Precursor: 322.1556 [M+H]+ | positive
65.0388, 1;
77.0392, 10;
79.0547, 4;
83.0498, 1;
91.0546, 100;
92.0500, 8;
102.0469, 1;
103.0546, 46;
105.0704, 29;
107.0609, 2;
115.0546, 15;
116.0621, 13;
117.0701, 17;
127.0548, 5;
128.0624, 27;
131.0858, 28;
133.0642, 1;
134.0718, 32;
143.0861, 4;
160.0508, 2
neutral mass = 321.1477
candidate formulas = C19H19N3O2 (+1.9 ppm), C11H20F5N3O2 (+2.4 ppm), C18H24ClNO2 (-3.8 ppm), C17H18F3N3 (+9.5 ppm); 33 CHNOPSFCl formulas within 10 ppm
formula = C19H19N3O2
fragments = 134.0718 C7H8N3+, 103.0546 C8H7+, 91.0546 C7H7+
diagnostic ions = 77.0392 = phenyl
groups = amide; benzene ring; imidazole
smiles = [nH]1c(NC(=O)C2(c3ccccc3)CCOCC2)nc2ccccc12
name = N-(1H-1,3-benzodiazol-2-yl)-4-phenyloxane-4-carboxamide
instrument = Bruker timsTOF Pro 2
collision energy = 60 eV
ccs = 181.2
